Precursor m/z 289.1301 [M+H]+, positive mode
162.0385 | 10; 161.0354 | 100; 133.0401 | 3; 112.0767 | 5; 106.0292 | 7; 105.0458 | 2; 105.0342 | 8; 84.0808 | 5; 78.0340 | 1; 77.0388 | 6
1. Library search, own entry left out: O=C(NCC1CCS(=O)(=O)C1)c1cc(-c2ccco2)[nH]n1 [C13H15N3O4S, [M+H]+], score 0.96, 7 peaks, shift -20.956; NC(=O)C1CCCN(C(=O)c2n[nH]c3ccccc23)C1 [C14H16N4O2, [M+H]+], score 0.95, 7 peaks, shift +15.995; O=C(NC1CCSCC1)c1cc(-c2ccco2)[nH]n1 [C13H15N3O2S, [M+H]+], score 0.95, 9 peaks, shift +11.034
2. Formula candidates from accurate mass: C13H24Cl2F2 (+1.8 ppm), C14H16N4O3 (+2.0 ppm), C12H18F2N4S (+2.8 ppm), C11H20ClF3N2O (+4.2 ppm), C14H16F4N2 (-7.4 ppm); 29 CHNOPSFCl formulas within 10 ppm
3. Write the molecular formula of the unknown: C14H16N4O3
4. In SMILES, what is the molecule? NC(=O)C1CCN(C(=O)c2cc(-c3ccco3)[nH]n2)CC1
5. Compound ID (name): 1-[5-(furan-2-yl)-1H-pyrazole-3-carbonyl]piperidine-4-carboxamide
6. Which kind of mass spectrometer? Bruker timsTOF Pro 2
7. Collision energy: 40 eV
8. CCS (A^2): 166.1
